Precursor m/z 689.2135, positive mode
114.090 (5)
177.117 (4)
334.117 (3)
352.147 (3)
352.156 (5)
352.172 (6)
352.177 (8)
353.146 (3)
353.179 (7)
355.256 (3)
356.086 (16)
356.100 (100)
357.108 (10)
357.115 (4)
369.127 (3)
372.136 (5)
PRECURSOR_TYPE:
[2M+Na]+
Empirical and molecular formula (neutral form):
C19H15N3O3
Give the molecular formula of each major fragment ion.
356.100 C19H15N3NaO3+
SMILES:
CC1Oc2ccc(NC(=O)c3ccc4ccccc4n3)cc2NC1=O
Compound:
N-(2-methyl-3-oxo-3,4-dihydro-2H-1,4-benzoxazin-6-yl)quinoline-2-carboxamide
MS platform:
Bruker timsTOF Pro 2
Which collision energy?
stepped 20/40/60 eV
CCS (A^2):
265.4
